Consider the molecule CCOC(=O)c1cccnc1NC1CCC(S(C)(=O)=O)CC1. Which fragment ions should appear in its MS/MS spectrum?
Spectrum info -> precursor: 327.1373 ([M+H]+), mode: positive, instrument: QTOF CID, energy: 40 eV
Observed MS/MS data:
Mass | Intensity | assignment
79.0548 | 7 | C6H7+
81.0010 | 11 | CH5O2S+
81.0705 | 25 | C6H9+
93.0453 | 11 | C5H5N2+
121.0400 | 100 | C6H5N2O+
136.0398 | 2 | C7H6NO2+
139.0505 | 20 | C6H7N2O2+
159.0559 | 2 | C9H7N2O+
166.0737 | 2 | C8H10N2O2+
167.0818 | 21 | C8H11N2O2+
183.0922 | 11 | C12H11N2+
191.0818 | 3 | C10H11N2O2+
201.1028 | 10 | C12H13N2O+
219.1138 | 3 | C12H15N2O2+
247.1443 | 2 | C14H19N2O2+
Ion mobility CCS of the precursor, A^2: 175.3
